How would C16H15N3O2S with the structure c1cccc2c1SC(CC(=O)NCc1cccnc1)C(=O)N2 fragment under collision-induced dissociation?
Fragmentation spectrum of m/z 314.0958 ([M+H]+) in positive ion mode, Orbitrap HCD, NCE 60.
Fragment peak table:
65.0382 = 0.020
80.0490 = 0.056 = C5H6N+
92.0490 = 0.152 = C6H6N+
107.0599 = 0.023 = C6H7N2+
109.0756 = 0.269 = C6H9N2+
136.0211 = 0.654 = C7H6NS+
150.0367 = 0.076 = C8H8NS+
160.0210 = 0.030 = C9H6NS+
164.0160 = 1.000 = C8H6NOS+
178.0318 = 0.032 = C9H8NOS+
188.0161 = 0.111 = C10H6NOS+
